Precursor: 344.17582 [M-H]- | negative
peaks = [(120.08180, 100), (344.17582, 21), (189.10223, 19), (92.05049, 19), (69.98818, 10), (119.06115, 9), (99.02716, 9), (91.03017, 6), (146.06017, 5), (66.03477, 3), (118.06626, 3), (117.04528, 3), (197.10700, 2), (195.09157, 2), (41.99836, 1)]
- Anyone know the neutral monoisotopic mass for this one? 345.1841
- Formula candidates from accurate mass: C13H29ClFN3O4 (+0.1 ppm), C14H27N5O3S (-1.1 ppm), C22H23N3O (-2.9 ppm), C16H28ClN3O3 (+3.4 ppm), C15H28N3O4P (+3.9 ppm); 17 CHNOPSFCl formulas within 5 ppm
- Assigned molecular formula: C22H23N3O
- Parent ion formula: C22H22N3O-
- Proposed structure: Cc1ccc(NC(=O)N2CCn3cccc3C2c2ccccc2)cc1C
- Instrument: Orbitrap ID-X, MSn scans merged into one pseudo-MS2
- Collision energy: NCE 20/30/40/60 merged
